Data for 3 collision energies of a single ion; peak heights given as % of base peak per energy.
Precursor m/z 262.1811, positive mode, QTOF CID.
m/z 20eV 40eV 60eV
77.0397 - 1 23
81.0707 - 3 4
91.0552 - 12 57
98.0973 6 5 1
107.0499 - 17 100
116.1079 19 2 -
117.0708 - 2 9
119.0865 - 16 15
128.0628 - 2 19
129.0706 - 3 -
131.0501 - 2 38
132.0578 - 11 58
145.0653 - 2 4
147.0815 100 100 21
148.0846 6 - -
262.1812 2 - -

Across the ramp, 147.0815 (C10H11O+) is the base peak at the low end and 107.0499 (C7H7O+) at the high end.
Adduct: [M+H]+
Fragments: 147.0815 C10H11O+; 132.0578 C9H8O+; 131.0501 C9H7O+; 128.0628 C10H8+; 119.0865 C9H11+; 116.1079 C6H14NO+; 107.0499 C7H7O+; 91.0552 C7H7+
Formula: C16H23NO2
Smiles: Oc1cccc2c1CCCC2NC1CCCCC1O
